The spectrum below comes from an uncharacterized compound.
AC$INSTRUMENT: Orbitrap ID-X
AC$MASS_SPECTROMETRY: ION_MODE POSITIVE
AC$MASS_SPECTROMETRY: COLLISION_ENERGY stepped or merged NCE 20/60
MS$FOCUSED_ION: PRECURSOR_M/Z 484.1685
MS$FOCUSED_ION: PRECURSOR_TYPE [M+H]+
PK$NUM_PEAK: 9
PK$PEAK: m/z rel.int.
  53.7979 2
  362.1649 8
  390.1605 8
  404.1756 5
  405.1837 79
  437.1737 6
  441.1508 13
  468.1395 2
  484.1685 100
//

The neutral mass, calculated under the [M+H]+ assumption, is 484.1685 - 1.0073 = 483.1612 Da.
Considering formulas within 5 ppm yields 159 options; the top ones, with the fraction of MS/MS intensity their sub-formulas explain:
C18H23F2N9O3S -0.1 ppm, 98%
C21H35Cl2NO5S -0.2 ppm, 98%
C12H22F5N9O6 -0.2 ppm, 98%
C20H29N5O5S2 +0.4 ppm, 98%
C28H25N3O3S -0.9 ppm, 98%
Same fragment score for C28H25N3O3S and C12H22F5N9O6; reported formula C28H25N3O3S (error -0.9 ppm, RDBE 18).
Interpretation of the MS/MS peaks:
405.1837 C27H23N3O+, loss of CH3O2S
404.1756 C27H22N3O+, loss of CH4O2S
390.1605 C26H20N3O+, loss of C2H6O2S
362.1649 C25H20N3+, loss of C3H6O3S
Substructure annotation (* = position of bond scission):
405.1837 *c1ccc(-c2nc(-c3ccncc3)c(-c3ccc4cc(OC)ccc4c3)n2C)c(C)c1
404.1756 *c1ccc(-c2nc(-c3ccncc3)c(-c3ccc4cc(OC)ccc4c3)n2C)c(C)c1
Molecule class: Imidazoles
Candidate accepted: COc1ccc2cc(-c3c(-c4ccncc4)nc(-c4ccc(S(C)(=O)=O)cc4C)n3C)ccc2c1, C28H25N3O3S.
